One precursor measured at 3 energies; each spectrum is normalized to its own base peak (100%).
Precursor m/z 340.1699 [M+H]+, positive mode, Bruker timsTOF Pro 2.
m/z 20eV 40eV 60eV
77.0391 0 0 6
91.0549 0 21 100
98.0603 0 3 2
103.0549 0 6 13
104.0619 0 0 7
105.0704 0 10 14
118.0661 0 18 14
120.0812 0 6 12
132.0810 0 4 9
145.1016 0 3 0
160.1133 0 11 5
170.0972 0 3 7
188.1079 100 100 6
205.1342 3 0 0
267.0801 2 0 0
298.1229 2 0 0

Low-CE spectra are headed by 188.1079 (C12H14NO+); high-CE spectra are headed by 91.0549 (C7H7+).
{"fragments": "188.1079 C12H14NO+; 160.1133 C11H14N+; 120.0812 C8H10N+; 118.0661 C8H8N+; 105.0704 C8H9+; 103.0549 C8H7+; 91.0549 C7H7+", "formula": "C16H25N3O3S", "smiles": "CC(C)N(C)S(=O)(=O)NCc1ccc(CN2CCCC2=O)cc1"}
